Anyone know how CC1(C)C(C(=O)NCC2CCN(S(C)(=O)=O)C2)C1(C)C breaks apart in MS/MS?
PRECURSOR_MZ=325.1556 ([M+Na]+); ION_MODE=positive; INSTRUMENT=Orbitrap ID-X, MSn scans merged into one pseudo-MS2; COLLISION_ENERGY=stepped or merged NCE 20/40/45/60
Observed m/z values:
+++ [30-100%] at m/z 325.156.
++ [5-30%] at m/z 186.102.
+ [0-5%] at m/z 68.049	79.021.
